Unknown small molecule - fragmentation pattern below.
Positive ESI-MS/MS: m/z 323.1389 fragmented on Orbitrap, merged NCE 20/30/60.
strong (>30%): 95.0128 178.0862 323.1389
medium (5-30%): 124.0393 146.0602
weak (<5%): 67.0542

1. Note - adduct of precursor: [M+H]+
2. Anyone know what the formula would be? C19H18N2O3
3. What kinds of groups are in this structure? amide, benzene ring, pyridine, piperidine, furan
4. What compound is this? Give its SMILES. c1ccc2cccc(OC3CCN(C(=O)c4ccoc4)CC3)c2n1
